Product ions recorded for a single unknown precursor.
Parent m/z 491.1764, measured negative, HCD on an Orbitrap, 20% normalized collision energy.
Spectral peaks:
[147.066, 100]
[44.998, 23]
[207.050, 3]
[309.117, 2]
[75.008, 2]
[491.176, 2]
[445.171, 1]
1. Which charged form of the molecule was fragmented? [M+HCOO]-
2. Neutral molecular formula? C20H30O11
3. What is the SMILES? O(C)c1cc(COC(=O)C(O)C(C)(O)CC)ccc1OC1OC(CO)C(O)C(O)C1O
